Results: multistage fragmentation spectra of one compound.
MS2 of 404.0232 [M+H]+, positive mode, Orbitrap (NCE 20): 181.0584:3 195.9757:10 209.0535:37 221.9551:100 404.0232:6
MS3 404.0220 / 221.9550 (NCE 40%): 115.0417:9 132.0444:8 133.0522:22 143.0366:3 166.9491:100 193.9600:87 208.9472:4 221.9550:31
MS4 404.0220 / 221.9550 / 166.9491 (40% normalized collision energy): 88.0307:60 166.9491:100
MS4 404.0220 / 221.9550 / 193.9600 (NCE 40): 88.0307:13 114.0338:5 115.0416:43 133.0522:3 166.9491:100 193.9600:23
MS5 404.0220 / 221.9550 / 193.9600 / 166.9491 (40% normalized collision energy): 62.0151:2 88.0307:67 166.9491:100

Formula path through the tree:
C15H14BrF3N3O2+, minus C6H9F3N2O gives C9H5BrNO+, minus C2HNO gives C7H4Br+
C15H14BrF3N3O2+, minus C6H9F3N2O gives C9H5BrNO+, minus CO gives C8H5BrN+, minus CHN gives C7H4Br+
1. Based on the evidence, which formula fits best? C15H13BrF3N3O2
2. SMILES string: c12ccccc1[nH]c(C(=O)NC1CCN(CC(F)(F)F)C1=O)c2Br
